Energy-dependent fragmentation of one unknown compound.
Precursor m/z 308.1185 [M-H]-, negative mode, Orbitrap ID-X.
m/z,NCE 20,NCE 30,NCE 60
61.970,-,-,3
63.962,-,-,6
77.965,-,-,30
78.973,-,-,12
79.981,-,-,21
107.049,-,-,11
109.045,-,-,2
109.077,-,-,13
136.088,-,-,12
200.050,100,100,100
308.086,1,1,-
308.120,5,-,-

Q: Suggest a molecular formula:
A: C13H19N5O2S
Q: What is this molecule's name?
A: N-[(3-ethyl-1H-pyrazol-5-yl)methyl]-5H,6H,7H,8H-imidazo[1,2-a]pyridine-2-sulfonamide
Q: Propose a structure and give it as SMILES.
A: CCc1cc(CNS(=O)(=O)c2cn3c(n2)CCCC3)[nH]n1
